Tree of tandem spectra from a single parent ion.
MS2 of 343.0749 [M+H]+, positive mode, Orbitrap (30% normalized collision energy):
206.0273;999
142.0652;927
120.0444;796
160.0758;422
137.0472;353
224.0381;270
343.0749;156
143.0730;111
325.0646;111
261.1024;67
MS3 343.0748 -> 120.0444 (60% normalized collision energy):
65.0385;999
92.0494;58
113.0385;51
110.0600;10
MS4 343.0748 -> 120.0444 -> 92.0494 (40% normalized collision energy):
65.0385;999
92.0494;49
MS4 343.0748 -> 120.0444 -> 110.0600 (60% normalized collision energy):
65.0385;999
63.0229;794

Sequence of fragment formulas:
C17H15N2O4S+ -(C10H9NO3S)-> C7H6NO+ -(CO)-> C6H6N+
{"formula": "C17H14N2O4S", "name": "3-(6-methylquinoline-8-sulfonamido)benzoic acid", "smiles": "c1(S(=O)(=O)Nc2cccc(C(=O)O)c2)cc(C)cc2cccnc12"}
